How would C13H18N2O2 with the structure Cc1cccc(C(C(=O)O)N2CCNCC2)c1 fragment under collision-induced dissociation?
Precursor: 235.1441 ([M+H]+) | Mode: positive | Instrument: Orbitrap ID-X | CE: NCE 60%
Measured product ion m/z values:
44.0493[23] C2H6N+
56.0492[9] C3H6N+
57.0570[4] C3H7N+
77.0382[13] C6H5+
85.0757[26] C4H9N2+
87.0913[33] C4H11N2+
91.0539[39] C7H7+
93.0695[100] C7H9+
95.0488[18]
103.0539[7] C8H7+
105.0695[15] C8H9+
121.0645[20] C8H9O+
